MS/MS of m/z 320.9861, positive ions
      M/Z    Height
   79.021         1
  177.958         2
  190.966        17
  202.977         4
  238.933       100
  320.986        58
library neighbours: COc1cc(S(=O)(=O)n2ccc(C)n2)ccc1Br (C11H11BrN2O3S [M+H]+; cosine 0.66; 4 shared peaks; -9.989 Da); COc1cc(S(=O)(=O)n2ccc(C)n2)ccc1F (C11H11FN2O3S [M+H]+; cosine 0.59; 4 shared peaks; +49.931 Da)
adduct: [M+H]+
neutral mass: 319.9789
formula: C11H10Cl2N2O3S
precursor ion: C11H11Cl2N2O3S+
fragments: 238.933 C7H5Cl2O3S+
smiles: c1nc(C)cn1S(=O)(=O)c1ccc(Cl)c(Cl)c1OC
instrument: Orbitrap ID-X
collision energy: 20% (normalized)
